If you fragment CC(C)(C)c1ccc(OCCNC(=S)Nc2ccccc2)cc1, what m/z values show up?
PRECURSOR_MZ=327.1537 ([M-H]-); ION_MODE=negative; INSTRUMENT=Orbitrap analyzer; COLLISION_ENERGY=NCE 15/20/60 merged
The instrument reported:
large (30-100%): 117.045 / 149.097 | medium (5-30%): 57.975 / 133.065 / 177.049
